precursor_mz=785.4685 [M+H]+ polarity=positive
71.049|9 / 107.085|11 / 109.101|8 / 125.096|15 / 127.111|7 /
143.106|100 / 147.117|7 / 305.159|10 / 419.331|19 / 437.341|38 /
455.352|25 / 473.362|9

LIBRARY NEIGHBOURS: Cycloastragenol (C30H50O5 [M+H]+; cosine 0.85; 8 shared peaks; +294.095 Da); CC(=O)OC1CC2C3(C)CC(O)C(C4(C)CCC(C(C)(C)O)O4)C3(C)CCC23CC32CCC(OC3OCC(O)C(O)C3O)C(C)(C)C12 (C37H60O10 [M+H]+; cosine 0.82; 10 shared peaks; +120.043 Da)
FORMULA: C41H68O14
FRAGMENTS: 455.352 C30H47O3+, 437.341 C30H45O2+, 419.331 C30H43O+
SMILES: CC(C)(OC1OC(CO)C(O)C(O)C1O)C1CCC(C)(C2C(O)CC3(C)C4CC(O)C5C(C)(C)C(OC6OCC(O)C(O)C6O)CCC56CC46CCC23C)O1
NAME: Isoastragaloside IV
MAIN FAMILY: Fabaceae
INSTRUMENT: Orbitrap ID-X
COLLISION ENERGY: stepped or merged NCE 15/20/60
